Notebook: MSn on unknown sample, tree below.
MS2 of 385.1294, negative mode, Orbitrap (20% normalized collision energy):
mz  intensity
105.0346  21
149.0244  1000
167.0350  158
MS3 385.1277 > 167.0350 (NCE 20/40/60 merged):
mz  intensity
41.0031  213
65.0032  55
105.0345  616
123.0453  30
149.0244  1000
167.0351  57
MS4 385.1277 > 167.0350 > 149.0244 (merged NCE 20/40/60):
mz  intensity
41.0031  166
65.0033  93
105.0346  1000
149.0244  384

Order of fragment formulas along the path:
C21H21O7- -(C13H14O3)-> C8H7O4- -(H2O)-> C8H5O3-
1. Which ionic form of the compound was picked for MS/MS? [M-H]-
2. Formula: C21H22O7
3. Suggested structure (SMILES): CC=CC1=CC2=CC(=O)C(C)(O)C(OC(=O)c3c(C)cc(O)cc3O)C2CO1
